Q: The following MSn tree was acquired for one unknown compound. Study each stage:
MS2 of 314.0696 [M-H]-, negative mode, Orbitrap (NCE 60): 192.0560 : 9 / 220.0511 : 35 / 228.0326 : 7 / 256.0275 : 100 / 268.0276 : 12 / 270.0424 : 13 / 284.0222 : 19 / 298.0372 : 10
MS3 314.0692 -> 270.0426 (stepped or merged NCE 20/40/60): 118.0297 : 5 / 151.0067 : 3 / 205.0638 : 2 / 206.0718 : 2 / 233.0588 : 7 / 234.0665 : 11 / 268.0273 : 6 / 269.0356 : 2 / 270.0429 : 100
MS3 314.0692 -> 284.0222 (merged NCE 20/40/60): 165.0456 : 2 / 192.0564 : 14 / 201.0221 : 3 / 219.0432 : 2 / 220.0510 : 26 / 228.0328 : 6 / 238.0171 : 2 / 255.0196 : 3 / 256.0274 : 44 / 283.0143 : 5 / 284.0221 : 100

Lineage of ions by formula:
C16H13ClN3O2- -(C2H4O)-> C14H9ClN3O-
C16H13ClN3O2- -(C2H6)-> C14H7ClN3O2-
1. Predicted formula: C16H14ClN3O2
2. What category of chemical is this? Benzodiazines
3. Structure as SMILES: COc1cc2ncnc(Nc3cccc(Cl)c3)c2cc1OC
4. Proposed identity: Tyrphostin
